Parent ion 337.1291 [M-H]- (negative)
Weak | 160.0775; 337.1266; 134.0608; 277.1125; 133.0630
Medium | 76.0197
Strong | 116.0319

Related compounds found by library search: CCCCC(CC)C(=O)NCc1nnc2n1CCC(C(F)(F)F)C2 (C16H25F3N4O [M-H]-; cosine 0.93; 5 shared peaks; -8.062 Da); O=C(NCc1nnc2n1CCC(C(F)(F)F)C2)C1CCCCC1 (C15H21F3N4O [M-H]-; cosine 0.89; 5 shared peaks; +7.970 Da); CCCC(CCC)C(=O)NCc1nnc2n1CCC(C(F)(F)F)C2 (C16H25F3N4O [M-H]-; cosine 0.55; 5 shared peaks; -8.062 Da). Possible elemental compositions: C12H19N8O2P (-1.4 ppm), C15H22ClF3N2O (-2.7 ppm), C16H17F3N4O (+2.8 ppm), C10H20ClFN8O2 (-5.3 ppm); 56 CHNOPSFCl formulas within 10 ppm. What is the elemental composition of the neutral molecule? C16H17F3N4O. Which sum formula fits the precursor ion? C16H16F3N4O-. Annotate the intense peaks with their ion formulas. 134.0608 C8H8NO-. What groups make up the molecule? amide, benzene ring, trifluoromethyl. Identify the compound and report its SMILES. Cc1cccc(C(=O)NCc2nnc3n2CCC(C(F)(F)F)C3)c1. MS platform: Bruker timsTOF Pro 2. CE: 40 eV. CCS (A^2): 179.9.
